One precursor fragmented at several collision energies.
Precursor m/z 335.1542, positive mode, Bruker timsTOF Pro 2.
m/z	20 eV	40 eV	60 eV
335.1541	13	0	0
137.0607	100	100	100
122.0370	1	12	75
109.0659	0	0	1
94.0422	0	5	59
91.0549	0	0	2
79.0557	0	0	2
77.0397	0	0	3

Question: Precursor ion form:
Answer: [M+H]+
Question: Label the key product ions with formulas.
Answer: 137.0607 C8H9O2+
Question: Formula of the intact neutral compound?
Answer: C16H22N4O2S
Question: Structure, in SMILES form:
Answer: c1(N2CCC(NCc3ccc(OC)c(O)c3)CC2)nnc(C)s1
